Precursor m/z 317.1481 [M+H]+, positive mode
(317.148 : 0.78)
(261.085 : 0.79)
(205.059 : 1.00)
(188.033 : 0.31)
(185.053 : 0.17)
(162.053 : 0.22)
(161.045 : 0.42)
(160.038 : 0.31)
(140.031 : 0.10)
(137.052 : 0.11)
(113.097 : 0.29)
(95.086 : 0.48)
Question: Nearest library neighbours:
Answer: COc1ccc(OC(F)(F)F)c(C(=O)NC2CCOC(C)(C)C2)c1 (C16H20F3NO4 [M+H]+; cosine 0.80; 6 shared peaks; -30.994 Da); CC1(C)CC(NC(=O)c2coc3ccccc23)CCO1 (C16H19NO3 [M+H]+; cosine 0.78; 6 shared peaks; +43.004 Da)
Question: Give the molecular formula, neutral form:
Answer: C15H19F3N2O2
Question: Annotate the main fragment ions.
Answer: 261.085 C11H12F3N2O2+, 205.059 C8H8F3N2O+, 188.033 C8H5F3NO+, 161.045 C7H6F3N+, 95.086 C7H11+
Question: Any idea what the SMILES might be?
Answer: CC1(C)CC(NC(=O)Cc2cnccc2C(F)(F)F)CCO1
Question: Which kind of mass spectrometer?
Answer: Bruker timsTOF Pro 2
Question: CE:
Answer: stepped 20/40/60 eV
Question: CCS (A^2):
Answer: 179.4
